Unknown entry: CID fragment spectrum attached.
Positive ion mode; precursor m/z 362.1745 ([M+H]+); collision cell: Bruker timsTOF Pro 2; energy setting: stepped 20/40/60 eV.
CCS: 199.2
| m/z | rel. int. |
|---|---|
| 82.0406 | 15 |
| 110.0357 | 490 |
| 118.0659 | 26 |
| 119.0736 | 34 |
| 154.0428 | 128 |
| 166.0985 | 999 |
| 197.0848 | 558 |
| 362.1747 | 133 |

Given [M+H]+, one obtains M = 362.1745 - 1.0073 = 361.1672 Da.
Formula: C18H24ClN5O, +0.8 ppm, RDBE 9 (one of 61 candidates at 10 ppm).
Product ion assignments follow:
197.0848 C10H14ClN2+, loss of C8H11N3O
154.0428 C8H9ClN+, loss of C10H16N4O
119.0736 C8H9N+, loss of C10H16ClN4O
110.0357 C4H4N3O+, loss of C14H21ClN2
Thus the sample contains 4-(2-chlorophenyl)-N-[1-(2-methylpropyl)-1H-pyrazol-4-yl]piperazine-1-carboxamide (C18H24ClN5O), drawn as CC(C)Cn1cc(NC(=O)N2CCN(c3ccccc3Cl)CC2)cn1.
